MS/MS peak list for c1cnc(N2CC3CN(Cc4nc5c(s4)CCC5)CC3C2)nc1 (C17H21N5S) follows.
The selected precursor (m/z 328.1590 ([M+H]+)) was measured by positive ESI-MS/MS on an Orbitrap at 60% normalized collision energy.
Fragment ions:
ProductMz: 138.0368 58.0648 97.0103 122.0710 191.1280
Int.: 100.0 28.6 11.0 8.2 6.6
